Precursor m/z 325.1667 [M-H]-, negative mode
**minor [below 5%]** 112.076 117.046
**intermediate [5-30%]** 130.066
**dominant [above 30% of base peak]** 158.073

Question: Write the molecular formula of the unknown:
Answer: C18H22N4O2
Question: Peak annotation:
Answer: 158.073 C9H8N3-, 130.066 C9H8N-
Question: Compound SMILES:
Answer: O=C(CCNC(=O)C1CCCC1)Nc1cccc(-c2ccn[nH]2)c1
Question: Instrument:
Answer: Bruker timsTOF Pro 2
Question: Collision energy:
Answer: 60 eV
Question: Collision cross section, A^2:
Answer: 186.7
